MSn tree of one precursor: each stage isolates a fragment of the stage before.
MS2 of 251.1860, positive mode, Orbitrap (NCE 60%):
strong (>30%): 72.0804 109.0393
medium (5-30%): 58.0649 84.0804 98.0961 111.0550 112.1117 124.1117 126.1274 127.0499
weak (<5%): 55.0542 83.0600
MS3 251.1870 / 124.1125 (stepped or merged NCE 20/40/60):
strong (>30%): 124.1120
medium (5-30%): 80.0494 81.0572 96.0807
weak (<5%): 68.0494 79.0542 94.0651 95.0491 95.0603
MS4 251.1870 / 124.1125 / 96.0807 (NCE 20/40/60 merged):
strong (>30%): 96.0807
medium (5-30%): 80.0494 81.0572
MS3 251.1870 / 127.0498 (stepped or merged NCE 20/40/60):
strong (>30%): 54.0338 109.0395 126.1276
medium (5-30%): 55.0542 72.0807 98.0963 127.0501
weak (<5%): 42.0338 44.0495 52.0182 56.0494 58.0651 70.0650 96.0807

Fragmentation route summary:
C13H23N4O+, minus C5H9N3O gives C8H14N+, minus C2H4 gives C6H10N+
{"adduct": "[M+H]+", "formula": "C13H22N4O", "smiles": "CCN1CCCC(CNC(=O)c2ccn(C)n2)C1"}
